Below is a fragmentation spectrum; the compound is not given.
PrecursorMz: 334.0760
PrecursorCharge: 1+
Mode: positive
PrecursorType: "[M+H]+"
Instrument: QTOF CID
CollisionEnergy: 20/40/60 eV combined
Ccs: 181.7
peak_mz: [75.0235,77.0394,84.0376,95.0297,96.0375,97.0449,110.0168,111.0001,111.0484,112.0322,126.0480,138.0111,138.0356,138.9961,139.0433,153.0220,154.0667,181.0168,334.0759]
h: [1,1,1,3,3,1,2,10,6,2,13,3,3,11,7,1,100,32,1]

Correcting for [M+H]+, the parent compound comes out at 334.0760 - 1.0073 = 333.0687 Da.
Within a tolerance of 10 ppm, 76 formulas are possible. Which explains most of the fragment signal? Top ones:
C11H10F3N5O4 +0.7 ppm, 100%
C16H13ClFN3O2 +2.1 ppm, 100%
C14H9F2N5O3 +4.1 ppm, 100%
C11H14Cl2FN7 +4.6 ppm, 100%
Fragment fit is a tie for C16H13ClFN3O2 and C11H10F3N5O4. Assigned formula C16H13ClFN3O2 (+2.1 ppm, RDBE 11).
Annotated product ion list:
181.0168 C8H6ClN2O+, loss of C8H8FNO
154.0667 C8H9FNO+, loss of C8H5ClN2O
111.0484 C6H6FN+, loss of C10H8ClN2O2
111.0001 C6H4Cl+, loss of C10H10FN3O2
96.0375 C6H5F+, loss of C10H9ClN3O2
Candidate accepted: COc1cc(F)cc(NCc2nnc(-c3ccc(Cl)cc3)o2)c1, C16H13ClFN3O2.
